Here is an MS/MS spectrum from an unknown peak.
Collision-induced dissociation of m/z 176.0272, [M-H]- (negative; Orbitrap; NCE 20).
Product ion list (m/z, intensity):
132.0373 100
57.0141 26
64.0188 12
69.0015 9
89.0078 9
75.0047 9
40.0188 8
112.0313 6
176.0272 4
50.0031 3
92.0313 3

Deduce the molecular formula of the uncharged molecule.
C5H5F2N3O2
Which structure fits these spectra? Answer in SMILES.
Cn1nnc(C(=O)O)c1C(F)F
